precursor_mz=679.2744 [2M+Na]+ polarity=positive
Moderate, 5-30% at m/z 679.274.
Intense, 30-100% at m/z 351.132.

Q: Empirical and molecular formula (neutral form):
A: C18H20N2O4
Q: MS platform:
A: Bruker timsTOF Pro 2
Q: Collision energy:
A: 20 eV
Q: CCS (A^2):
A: 254.1
